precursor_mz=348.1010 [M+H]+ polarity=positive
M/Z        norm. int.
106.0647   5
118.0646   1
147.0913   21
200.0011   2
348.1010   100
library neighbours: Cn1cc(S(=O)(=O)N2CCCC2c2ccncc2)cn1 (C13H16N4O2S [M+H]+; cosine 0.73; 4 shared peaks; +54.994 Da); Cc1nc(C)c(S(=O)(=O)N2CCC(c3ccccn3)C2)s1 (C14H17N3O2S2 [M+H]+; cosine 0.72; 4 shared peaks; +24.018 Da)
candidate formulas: C16H17N3O4S (-0.7 ppm), C10H16F3N3O7 (-0.9 ppm), C13H15F2N3O6 (+2.4 ppm), C18H18ClNO4 (+3.7 ppm), C8H16ClF2N7O4 (+4.9 ppm); 44 CHNOPSFCl formulas within 5 ppm
formula: C16H17N3O4S
smiles: Cc1cccc([N+](=O)[O-])c1S(=O)(=O)N1CCC(c2ccccn2)C1
instrument: Orbitrap ID-X
collision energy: 20% (normalized)
